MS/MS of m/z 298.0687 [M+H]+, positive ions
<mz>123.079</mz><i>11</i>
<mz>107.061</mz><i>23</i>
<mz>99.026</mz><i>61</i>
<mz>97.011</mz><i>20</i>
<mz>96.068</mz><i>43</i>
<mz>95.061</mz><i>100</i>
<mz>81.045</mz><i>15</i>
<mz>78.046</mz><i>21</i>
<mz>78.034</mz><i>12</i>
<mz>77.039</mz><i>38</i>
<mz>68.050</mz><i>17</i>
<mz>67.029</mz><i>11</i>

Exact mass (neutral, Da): 297.0606. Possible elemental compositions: C10H9F2N7S (+2.0 ppm), C12H15N3O2S2 (+2.9 ppm), C8H15N3O7S (-5.5 ppm), C7H7F4N7O2 (+5.7 ppm), C11H11N3O7 (+5.8 ppm); 50 CHNOPSFCl formulas within 10 ppm. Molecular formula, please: C12H15N3O2S2. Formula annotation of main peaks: 107.061 C6H7N2+; 99.026 C5H7S+; 95.061 C5H7N2+. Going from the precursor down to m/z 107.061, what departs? C6H9NO2S2. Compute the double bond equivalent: 7. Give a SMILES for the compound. CCc1ccc(S(=O)(=O)Nc2nc(C)cc(C)n2)s1. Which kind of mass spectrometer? Bruker timsTOF Pro 2. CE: 60 eV. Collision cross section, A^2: 165.3.
